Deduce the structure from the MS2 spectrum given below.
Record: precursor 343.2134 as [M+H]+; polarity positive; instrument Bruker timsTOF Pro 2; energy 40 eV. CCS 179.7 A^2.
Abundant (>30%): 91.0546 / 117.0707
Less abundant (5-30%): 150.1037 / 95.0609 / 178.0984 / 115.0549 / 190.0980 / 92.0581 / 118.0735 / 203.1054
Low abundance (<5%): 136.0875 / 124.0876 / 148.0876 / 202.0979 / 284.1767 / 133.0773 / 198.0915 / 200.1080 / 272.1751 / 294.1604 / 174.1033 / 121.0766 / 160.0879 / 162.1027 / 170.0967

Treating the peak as [M+H]+ leaves a neutral of 343.2134 - 1.0073 = 342.2061 Da.
Accurate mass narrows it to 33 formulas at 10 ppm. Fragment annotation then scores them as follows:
C19H26N4O2 +1.6 ppm, 95%
C12H23FN10O +6.1 ppm, 95%
C15H22N10 +9.4 ppm, 90%
Equal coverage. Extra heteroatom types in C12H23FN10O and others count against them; C19H26N4O2 stands (+1.6 ppm, RDBE 9).
Going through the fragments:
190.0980 C10H12N3O+, loss of C9H15NO
178.0984 C9H12N3O+, loss of C10H15NO
150.1037 C8H12N3+, loss of C11H15NO2
117.0707 C9H9+, loss of C10H18N4O2
115.0549 C9H7+, loss of C10H20N4O2
95.0609 C5H7N2+, loss of C14H20N2O2
91.0546 C7H7+, loss of C12H20N4O2; benzyl/tropylium
Suggested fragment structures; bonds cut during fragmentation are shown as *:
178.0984 *C1CCC(=O)NC1c1ccnn1C
117.0707 *CC(*)Cc1ccccc1
115.0549 *CC(*)Cc1ccccc1
95.0609 *C(*)c1ccnn1C
Answer: C19H26N4O2, COCC(Cc1ccccc1)NC1CCC(=O)NC1c1ccnn1C
